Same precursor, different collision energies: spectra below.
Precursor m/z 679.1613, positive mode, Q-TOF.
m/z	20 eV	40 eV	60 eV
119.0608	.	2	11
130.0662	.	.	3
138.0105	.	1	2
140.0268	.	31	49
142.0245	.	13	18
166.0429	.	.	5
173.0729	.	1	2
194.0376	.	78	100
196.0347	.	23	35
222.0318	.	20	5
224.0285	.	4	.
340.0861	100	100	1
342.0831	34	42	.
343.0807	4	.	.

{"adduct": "[2M+H]+", "fragments": "194.0376 C10H9ClNO+; 140.0268 C7H7ClN+; 119.0608 C7H7N2+", "formula": "C18H14ClN3O2", "name": "1-(2-chlorophenyl)-4-(3-phenyl-1,2,4-oxadiazol-5-yl)pyrrolidin-2-one", "smiles": "O=C1CC(c2nc(-c3ccccc3)no2)CN1c1ccccc1Cl"}
